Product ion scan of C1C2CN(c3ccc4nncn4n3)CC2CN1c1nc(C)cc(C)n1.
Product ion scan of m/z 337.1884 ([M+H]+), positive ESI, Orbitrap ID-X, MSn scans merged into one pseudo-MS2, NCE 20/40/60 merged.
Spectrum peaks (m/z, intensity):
* 44.0495  2 [C2H6N+]
* 67.0290  6
* 82.0650  3 [C5H8N+]
* 93.0447  3 [C5H5N2+]
* 109.0760  4 [C6H9N2+]
* 121.0508  12 [C5H5N4+]
* 124.0869  2 [C6H10N3+]
* 125.0708  3
* 136.0869  12 [C7H10N3+]
* 148.0618  4 [C6H6N5+]
* 150.1026  21 [C8H12N3+]
* 162.0774  5 [C7H8N5+]
* 174.1027  9 [C10H12N3+]
* 186.1027  3 [C11H12N3+]
* 188.1183  8 [C11H14N3+]
* 337.1882  100 [C17H21N8+]
